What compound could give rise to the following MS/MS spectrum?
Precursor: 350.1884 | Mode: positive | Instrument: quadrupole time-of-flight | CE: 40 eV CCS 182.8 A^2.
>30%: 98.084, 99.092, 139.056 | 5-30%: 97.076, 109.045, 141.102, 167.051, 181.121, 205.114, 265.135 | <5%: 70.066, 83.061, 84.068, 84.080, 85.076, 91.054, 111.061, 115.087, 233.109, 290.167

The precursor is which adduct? [M+H]+
From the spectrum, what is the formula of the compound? C18H24FN3O3
Can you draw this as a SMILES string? C=CCNC(=O)CN1CCN(C(C(=O)OC)c2ccc(F)cc2)CC1
